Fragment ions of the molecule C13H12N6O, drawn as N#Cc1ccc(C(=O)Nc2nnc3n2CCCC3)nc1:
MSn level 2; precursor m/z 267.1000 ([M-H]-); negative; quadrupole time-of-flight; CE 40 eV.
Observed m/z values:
(103.0309, 999) [C6H3N2-]; (171.0310, 498) [C8H3N4O-]; (135.0313, 450) [C5H3N4O-]; (163.0620, 243) [C7H7N4O-]; (117.0453, 40); (267.1005, 20) [C13H11N6O-].
